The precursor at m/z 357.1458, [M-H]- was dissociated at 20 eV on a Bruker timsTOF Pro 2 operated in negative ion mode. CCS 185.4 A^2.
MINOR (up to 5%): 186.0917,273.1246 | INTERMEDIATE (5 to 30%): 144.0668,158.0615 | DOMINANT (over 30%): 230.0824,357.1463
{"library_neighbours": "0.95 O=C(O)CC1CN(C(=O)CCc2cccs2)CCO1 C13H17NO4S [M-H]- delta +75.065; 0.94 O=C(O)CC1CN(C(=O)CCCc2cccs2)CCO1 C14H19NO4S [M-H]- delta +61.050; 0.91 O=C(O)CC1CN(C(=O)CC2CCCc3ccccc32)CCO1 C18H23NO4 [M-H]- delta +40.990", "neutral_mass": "358.1529", "formula": "C19H22N2O5", "fragments": "158.0615 C10H8NO-, 144.0668 C6H10NO3-", "smiles": "O=C(O)CC1CN(C(=O)CCCc2ncc(-c3ccccc3)o2)CCO1"}
